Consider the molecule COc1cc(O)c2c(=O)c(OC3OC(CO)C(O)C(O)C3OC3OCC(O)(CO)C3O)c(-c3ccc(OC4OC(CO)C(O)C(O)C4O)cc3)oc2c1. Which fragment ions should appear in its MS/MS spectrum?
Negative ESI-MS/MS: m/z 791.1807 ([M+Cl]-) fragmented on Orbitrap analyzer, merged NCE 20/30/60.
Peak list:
165.0181 4
255.0288 11
271.0598 4
283.0236 100
284.0315 9
298.0472 80
299.0549 14
593.1508 17 C27H29O15-
